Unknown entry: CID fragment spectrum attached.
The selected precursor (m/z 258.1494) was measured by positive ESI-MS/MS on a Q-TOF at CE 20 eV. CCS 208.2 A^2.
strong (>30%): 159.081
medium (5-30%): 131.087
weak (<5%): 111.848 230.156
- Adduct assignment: [M+H-CH3OH]+
- Suggest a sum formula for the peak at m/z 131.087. C10H11+
- Top-ranked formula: C17H23NO3
- Which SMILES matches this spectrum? COC(=O)C(NC(=O)c1ccc2c(c1)CCCC2)C(C)C
- Molecule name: methyl 3-methyl-2-[(5,6,7,8-tetrahydronaphthalen-2-yl)formamido]butanoate
